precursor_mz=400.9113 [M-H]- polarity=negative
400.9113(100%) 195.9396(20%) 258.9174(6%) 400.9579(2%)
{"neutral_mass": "401.9189", "formula": "C12H8BrClN4O3S", "smiles": "c1c(Br)cc(C#N)cc1S(=O)(=O)NC(=O)Cn1cc(Cl)cn1", "instrument": "Orbitrap ID-X", "collision_energy": "NCE 20%"}
